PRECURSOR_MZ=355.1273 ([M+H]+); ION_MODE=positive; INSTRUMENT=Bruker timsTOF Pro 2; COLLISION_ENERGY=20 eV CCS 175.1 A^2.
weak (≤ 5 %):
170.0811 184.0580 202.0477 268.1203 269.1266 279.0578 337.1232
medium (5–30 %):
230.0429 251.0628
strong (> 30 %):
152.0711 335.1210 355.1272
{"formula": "C17H17F3N2O3", "smiles": "CC(C)(C)c1cc(C(=O)N2CCOc3ccc(C(F)(F)F)cc32)no1", "name": "4-(5-tert-butyl-1,2-oxazole-3-carbonyl)-6-(trifluoromethyl)-3,4-dihydro-2H-1,4-benzoxazine"}
